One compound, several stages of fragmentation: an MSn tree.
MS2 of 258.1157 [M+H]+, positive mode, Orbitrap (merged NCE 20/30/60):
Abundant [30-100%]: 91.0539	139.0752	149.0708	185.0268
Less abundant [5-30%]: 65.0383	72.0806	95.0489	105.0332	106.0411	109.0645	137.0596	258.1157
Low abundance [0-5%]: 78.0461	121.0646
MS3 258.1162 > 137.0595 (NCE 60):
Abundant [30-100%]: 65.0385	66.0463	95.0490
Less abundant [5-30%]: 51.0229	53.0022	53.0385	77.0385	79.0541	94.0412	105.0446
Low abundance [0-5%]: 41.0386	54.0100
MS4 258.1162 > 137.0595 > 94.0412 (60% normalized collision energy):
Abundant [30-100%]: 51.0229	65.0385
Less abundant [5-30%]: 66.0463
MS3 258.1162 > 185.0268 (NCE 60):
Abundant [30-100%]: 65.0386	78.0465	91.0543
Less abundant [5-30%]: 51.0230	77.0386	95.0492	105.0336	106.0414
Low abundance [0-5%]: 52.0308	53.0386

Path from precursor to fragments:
C12H20NO3S+ -(C4H11N)-> C8H9O3S+
Q: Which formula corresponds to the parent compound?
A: C12H19NO3S
Q: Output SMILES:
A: CCN(CC)S(=O)(=O)c1ccc(OC)c(C)c1
